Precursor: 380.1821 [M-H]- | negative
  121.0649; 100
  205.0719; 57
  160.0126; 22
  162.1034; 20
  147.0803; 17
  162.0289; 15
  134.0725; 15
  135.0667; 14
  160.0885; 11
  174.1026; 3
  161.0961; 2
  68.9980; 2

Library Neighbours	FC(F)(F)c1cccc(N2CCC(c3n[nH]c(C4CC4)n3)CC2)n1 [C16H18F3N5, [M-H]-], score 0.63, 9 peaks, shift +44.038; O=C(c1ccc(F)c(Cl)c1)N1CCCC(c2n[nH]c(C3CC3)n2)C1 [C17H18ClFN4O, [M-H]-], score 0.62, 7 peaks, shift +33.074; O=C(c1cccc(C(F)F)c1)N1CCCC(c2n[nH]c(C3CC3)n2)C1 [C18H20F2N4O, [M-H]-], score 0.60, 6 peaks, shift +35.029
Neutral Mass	381.1889
Candidate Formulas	C17H22F3N7 (+1.3 ppm), C24H28FNS (-8.6 ppm), C13H27N5O8 (+9.0 ppm); 63 CHNOPSFCl formulas within 10 ppm
Formula	C17H22F3N7
Fragments	205.0719 C7H8F3N4-; 162.1034 C9H12N3-; 162.0289 C5H3F3N3-; 160.0885 C9H10N3-; 160.0126 C5HF3N3-; 135.0667 C6H7N4-; 134.0725 C7H8N3-
Smiles	CN(C)c1cc(C(F)(F)F)nc(N2CCCC(c3n[nH]c(C4CC4)n3)C2)n1
Name	2-[3-(5-cyclopropyl-1H-1,2,4-triazol-3-yl)piperidin-1-yl]-N,N-dimethyl-6-(trifluoromethyl)pyrimidin-4-amine
Instrument	Bruker timsTOF Pro 2
Collision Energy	60 eV
Ccs	189.0
